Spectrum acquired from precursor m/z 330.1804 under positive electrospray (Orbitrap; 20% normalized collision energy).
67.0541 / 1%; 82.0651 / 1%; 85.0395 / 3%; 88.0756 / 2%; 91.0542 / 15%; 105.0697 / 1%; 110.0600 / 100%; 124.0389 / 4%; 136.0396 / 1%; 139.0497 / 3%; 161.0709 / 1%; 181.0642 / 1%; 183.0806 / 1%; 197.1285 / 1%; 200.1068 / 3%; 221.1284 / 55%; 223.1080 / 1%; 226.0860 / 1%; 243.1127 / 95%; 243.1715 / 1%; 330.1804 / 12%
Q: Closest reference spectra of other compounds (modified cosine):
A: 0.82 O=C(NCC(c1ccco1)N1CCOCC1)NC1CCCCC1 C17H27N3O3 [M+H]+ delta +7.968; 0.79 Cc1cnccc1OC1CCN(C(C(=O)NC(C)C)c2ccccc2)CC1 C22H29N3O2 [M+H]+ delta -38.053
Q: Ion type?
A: [M+H]+
Q: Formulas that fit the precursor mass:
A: C15H27ClF3NO (-0.6 ppm), C12H24N7O2P (+0.6 ppm), C13H23F4N3O2 (+1.5 ppm), C18H23N3O3 (-2.5 ppm), C11H28FN5OS2 (+3.6 ppm); 18 CHNOPSFCl formulas within 5 ppm
Q: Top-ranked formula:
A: C18H23N3O3
Q: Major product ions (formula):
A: 243.1127 C14H15N2O2+; 221.1284 C12H17N2O2+; 110.0600 C6H8NO+; 91.0542 C7H7+
Q: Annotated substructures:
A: tertiary amine; urea; benzene ring; morpholine; furan
Q: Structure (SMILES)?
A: O=C(NCc1ccccc1)NCC(c1ccco1)N1CCOCC1
